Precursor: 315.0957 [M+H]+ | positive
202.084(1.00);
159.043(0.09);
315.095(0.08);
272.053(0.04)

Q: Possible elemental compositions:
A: C14H13F3N2O3 (+1.9 ppm), C9H17ClF2N6S (-2.5 ppm), C13H24Cl2O2S (+3.2 ppm), C14H16F2N2O2S (-5.2 ppm), C17H12F2N2O2 (+5.5 ppm); 64 CHNOPSFCl formulas within 10 ppm
Q: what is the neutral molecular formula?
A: C14H13F3N2O3
Q: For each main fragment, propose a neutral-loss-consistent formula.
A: 202.084 C10H11F3N+; 159.043 C8H6F3+
Q: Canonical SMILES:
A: CN(Cc1cccc(C(F)(F)F)c1)Cc1nc(C(=O)O)co1
Q: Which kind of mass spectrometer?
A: Bruker timsTOF Pro 2
Q: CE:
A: 20 eV
Q: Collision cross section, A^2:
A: 168.0
